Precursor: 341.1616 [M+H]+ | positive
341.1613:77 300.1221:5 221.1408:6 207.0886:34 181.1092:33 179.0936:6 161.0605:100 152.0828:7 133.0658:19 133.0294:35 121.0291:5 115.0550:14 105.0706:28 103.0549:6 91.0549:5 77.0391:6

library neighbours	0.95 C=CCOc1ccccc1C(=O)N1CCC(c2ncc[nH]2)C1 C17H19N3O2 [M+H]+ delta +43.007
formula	C18H20N4O3
diagnostic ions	77.0391 = phenyl
groups	amide, benzene ring, pyrrolidine, pyrimidine
smiles	C=CCOc1ccccc1C(=O)N1CCC(c2cc(O)nc(N)n2)C1
instrument	Bruker timsTOF Pro 2
collision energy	20/40/60 eV combined
ccs	174.1
